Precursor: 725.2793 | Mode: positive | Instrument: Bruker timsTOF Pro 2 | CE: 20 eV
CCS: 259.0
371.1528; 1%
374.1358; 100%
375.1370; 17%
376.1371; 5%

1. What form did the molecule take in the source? [2M+Na]+
2. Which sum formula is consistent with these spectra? C16H22ClN5O2
